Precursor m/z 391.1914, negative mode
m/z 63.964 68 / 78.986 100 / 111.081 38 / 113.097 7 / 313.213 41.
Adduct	[M-H]-
Neutral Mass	392.1981
Candidate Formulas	C13H28F4N6OS (+1.4 ppm), C17H32N2O6S (+1.5 ppm), C23H25FN4O (-6.5 ppm); 82 CHNOPSFCl formulas within 10 ppm
Formula	C17H32N2O6S
Fragments	313.213 C16H29N2O4-, 113.097 C7H13O-, 111.081 C7H11O-, 78.986 CH3O2S-, 63.964 O2S-
Groups	carboxylic acid, tertiary amine, sulfonamide, morpholine
Smiles	CC1CCCCC1OCCN1CCOC(CN(CC(=O)O)S(C)(=O)=O)C1
Instrument	Bruker timsTOF Pro 2
Collision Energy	60 eV
Ccs	189.2
